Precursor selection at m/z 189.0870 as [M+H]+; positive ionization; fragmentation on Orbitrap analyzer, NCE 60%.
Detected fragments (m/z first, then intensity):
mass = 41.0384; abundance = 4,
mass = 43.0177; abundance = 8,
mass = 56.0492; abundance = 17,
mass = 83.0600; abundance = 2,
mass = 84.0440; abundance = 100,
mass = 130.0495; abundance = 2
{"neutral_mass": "188.0797", "precursor_ion": "C7H13N2O4+", "formula": "C7H12N2O4", "class": "Amino acids, peptides, and analogues", "smiles": "CC(=O)NC(CCC(N)=O)C(=O)O", "name": "N-Acetyl-L-glutamine", "reported_from": "Caenorhabditis elegans"}
